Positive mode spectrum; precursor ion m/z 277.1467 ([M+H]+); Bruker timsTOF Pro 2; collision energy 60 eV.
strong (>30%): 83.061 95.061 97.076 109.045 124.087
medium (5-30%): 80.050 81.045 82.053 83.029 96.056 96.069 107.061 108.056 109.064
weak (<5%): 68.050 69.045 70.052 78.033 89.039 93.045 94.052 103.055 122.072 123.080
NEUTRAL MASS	276.1386
PRECURSOR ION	C14H18FN4O+
FORMULA	C14H17FN4O
RDBE	8
SMILES	CC(Nc1cnn(C)c1)C(=O)NCc1ccccc1F
